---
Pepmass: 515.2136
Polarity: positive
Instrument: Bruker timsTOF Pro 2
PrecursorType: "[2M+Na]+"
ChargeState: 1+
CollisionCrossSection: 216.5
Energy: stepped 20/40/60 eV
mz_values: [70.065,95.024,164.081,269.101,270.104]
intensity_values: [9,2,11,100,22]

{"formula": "C12H14N4O2", "fragments": "269.101 C12H14N4NaO2+; 164.081 C8H10N3O+; 70.065 C4H8N+", "smiles": "Cc1cc(C2CCCN2C(=O)c2cc[nH]n2)no1"}
